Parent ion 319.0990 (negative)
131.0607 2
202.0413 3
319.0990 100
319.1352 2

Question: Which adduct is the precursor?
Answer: [M-H]-
Question: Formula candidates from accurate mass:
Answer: C12H20F4O3S (-2.0 ppm), C14H18F2O6 (-2.7 ppm), C18H13FN4O (-3.3 ppm); 32 CHNOPSFCl formulas within 5 ppm
Question: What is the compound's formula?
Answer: C18H13FN4O
Question: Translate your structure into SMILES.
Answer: n1oc(-c2cc(-c3ccc(F)cc3)n[nH]2)nc1-c1ccccc1C
Question: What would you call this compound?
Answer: 5-[3-(4-fluorophenyl)-1H-pyrazol-5-yl]-3-(2-methylphenyl)-1,2,4-oxadiazole
Question: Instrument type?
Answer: Orbitrap ID-X
Question: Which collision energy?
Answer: 20% (normalized)
